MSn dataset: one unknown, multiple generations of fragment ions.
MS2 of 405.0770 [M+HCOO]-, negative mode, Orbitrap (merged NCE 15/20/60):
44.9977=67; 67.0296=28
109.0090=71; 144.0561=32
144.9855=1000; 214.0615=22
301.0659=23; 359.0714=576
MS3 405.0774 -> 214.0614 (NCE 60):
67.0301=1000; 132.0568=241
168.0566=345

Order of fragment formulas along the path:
C18H15ClFN4O4- -(C7H7ClFNO2)-> C11H8N3O2-
1. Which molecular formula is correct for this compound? C17H14ClFN4O2
2. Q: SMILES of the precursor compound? O=C(COc1ccc(F)cc1Cl)NCc1ccc(-n2ccnc2)nc1
